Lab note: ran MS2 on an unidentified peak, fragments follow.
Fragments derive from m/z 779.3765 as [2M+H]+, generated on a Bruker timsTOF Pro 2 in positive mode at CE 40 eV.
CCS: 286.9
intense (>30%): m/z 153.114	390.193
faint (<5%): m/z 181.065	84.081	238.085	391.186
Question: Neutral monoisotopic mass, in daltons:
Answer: 389.1852
Question: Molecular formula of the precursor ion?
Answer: C44H47N10O4+
Question: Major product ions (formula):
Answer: 390.193 C22H24N5O2+, 181.065 C13H9O+, 153.114 C7H13N4+, 84.081 C5H10N+
Question: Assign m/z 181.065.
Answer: C13H9O+
Question: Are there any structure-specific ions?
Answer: 84.081 = tetrahydropyridinium (piperidine type)
Question: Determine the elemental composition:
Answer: C22H23N5O2
Question: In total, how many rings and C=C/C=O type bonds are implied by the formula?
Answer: 14
Question: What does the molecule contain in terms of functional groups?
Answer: amide, benzene ring, piperidine
Question: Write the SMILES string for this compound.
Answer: O=C(CNC(=O)c1ccc(-c2ccccc2)cc1)N1CCCCC1c1nc[nH]n1
